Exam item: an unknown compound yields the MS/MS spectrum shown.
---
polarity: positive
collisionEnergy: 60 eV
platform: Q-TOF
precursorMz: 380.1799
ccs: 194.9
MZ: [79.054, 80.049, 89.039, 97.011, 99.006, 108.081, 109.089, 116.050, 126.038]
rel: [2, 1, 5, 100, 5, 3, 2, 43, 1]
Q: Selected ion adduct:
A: [M+H]+
Q: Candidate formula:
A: C22H25N3OS
Q: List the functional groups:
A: amide; tertiary amine; nitrile; benzene ring; piperidine; thiophene
Q: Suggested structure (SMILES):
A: CC(=O)N(Cc1ccsc1)C1CC12CCN(Cc1ccc(C#N)cc1)CC2
